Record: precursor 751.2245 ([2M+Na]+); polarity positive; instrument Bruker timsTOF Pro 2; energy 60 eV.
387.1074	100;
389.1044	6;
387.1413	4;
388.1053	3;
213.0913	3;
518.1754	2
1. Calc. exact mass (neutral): 364.1190
2. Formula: C18H21ClN2O4
3. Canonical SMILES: c1(C2C(C(=O)N3CCCC(C(=O)O)C3)CC(=O)N2C)cccc(Cl)c1
